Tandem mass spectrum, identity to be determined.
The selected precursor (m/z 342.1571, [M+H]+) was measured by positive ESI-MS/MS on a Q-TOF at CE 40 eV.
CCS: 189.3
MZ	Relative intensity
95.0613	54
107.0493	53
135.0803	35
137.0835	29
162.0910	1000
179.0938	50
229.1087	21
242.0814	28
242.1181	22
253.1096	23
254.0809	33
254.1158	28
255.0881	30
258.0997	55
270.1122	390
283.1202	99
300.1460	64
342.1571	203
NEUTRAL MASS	341.1488
FORMULA	C17H19N5O3
GROUPS	amide, benzene ring, pyrimidine
SMILES	CCCc1cc(Oc2ccc(OCC(=O)NC)cc2)n2ncnc2n1
